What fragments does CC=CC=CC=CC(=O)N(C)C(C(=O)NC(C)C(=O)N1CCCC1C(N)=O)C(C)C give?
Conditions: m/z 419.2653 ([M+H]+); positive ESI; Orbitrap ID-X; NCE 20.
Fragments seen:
[70.0650 0.23] [C4H8N+], [86.0964 0.57] [C5H12N+], [121.0648 0.46] [C8H9O+], [185.1288 1.00] [C9H17N2O2+], [235.1446 0.88] [C13H19N2O2+], [288.1713 0.29] [C16H22N3O2+], [306.1817 0.18] [C16H24N3O3+], [419.2659 0.25] [C22H35N4O4+]
